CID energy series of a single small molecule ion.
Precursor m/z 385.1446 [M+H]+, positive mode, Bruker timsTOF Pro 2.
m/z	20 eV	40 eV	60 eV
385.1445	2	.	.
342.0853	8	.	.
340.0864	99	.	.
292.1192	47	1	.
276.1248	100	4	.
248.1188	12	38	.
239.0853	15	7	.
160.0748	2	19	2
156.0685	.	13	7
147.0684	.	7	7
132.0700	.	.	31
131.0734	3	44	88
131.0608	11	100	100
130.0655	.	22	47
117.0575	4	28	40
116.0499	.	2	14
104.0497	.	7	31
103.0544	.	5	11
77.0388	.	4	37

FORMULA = C18H20N6O2S
SMILES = CN(C)S(=O)(=O)c1ccc2c(c1)CCN2Cc1nnnn1-c1ccccc1
